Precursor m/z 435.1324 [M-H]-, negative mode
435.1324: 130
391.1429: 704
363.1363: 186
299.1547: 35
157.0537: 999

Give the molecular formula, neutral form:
C22H21ClN6O2
Suggested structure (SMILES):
c1cc(-c2ccccc2-c2nn[nH]n2)ccc1Cn1c(CCCC)nc(Cl)c1C(=O)O
Name:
Losartan carboxylic acid
Which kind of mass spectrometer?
Orbitrap ID-X
Energy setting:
20% (normalized)
